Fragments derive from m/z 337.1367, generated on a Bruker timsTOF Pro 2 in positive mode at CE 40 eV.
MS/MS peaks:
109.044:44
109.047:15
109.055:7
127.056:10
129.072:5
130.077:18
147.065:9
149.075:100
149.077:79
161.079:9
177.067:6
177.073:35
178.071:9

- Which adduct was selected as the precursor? [M+H]+
- Looking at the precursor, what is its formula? C17H22FN2O2S+
- Write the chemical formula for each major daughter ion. 149.077 C10H10F+, 130.077 C10H10+, 109.044 C7H6F+
- The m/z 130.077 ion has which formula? C10H10+
- Diagnostic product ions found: 109.044 = fluorobenzyl
- Which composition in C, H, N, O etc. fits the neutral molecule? C17H21FN2O2S
- Key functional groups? amide; thioether; benzene ring; aryl fluoride
- Predicted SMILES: c1cccc(CC2(C(=O)N3CSCC3C(=O)N(C)C)CC2)c1F
- Which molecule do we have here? 3-{1-[(2-fluorophenyl)methyl]cyclopropanecarbonyl}-N,N-dimethyl-1,3-thiazolidine-4-carboxamide
